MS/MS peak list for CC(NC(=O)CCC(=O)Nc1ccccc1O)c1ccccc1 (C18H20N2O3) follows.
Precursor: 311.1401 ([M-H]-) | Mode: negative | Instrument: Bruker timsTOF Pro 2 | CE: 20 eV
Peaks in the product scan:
# MZ	Relative intensity	Annotation
107.0379	2	C6H5NO-
108.0453	100	C6H6NO-
190.0509	6	C10H8NO3-
202.0872	12	C12H12NO2-
293.1300	9	C18H17N2O2-
311.1416	17	C18H19N2O3-
CCS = 173.5
